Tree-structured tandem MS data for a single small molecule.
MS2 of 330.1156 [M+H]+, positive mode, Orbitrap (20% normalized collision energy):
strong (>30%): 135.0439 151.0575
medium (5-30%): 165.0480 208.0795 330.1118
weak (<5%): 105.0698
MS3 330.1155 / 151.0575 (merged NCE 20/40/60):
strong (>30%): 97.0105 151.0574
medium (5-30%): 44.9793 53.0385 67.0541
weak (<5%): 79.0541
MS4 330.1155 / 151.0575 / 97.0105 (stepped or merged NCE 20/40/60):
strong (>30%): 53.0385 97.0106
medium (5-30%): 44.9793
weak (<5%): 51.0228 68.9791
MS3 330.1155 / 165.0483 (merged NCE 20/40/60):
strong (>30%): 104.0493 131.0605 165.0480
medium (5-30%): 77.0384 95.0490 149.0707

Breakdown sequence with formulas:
C18H20NO3S+, minus C9H9NO3 gives C9H11S+, minus C4H6 gives C5H5S+
What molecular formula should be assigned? C18H19NO3S. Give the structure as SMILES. COC(=O)c1ccc(C(=O)N(CCc2cccs2)C2CC2)cc1.
